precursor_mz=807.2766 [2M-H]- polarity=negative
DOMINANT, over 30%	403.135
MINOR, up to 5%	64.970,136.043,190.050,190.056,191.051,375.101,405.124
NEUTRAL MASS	404.1406
FORMULA	C20H24N2O5S
SMILES	CCN(CC)S(=O)(=O)c1cccc(C(=O)NCc2ccc(C(=O)OC)cc2)c1
NAME	methyl 4-({[3-(diethylsulfamoyl)phenyl]formamido}methyl)benzoate
INSTRUMENT	Bruker timsTOF Pro 2
COLLISION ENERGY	stepped 20/40/60 eV
CCS	276.5
